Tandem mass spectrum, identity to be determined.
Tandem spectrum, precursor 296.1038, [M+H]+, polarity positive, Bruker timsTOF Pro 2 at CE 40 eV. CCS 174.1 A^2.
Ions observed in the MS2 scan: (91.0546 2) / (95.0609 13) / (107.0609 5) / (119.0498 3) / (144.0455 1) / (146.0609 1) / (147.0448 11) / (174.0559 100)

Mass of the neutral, [M+H]+ basis: 296.1038 - 1.0073 = 295.0965 Da
There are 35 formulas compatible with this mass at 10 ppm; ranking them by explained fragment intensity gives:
C9H13N9OS +0.5 ppm, 100%
C13H14FN3O4 -1.1 ppm, 100%
C16H13N3O3 +2.8 ppm, 100%
Tied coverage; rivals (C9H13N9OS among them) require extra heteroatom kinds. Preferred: C16H13N3O3, +2.8 ppm, RDBE 12.
Fragment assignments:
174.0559 C10H8NO2+, loss of C6H6N2O
147.0448 C9H7O2+, loss of C7H7N3O
107.0609 C6H7N2+, loss of C10H7NO3
95.0609 C5H7N2+, loss of C11H7NO3
Identified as Cc1ccc2c(c1)C(=O)N(CC(=O)Nc1cccnc1)C2=O (molecular formula C16H13N3O3).
